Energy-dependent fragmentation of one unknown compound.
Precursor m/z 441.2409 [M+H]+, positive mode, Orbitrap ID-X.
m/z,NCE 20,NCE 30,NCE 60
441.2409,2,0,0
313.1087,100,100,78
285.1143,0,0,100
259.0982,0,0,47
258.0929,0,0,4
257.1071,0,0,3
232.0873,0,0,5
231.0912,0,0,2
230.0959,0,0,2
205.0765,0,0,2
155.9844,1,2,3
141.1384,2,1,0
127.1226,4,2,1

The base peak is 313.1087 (C19H13N4O+) when the collision energy is low and 285.1143 (C18H13N4+) when it is high.
{"formula": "C26H28N6O", "smiles": "CC(C)N1CCN(Cc2cnc(-c3cc(-c4cccc5[nH]ccc45)cc4[nH]ncc34)o2)CC1", "name": "nemiralisib"}
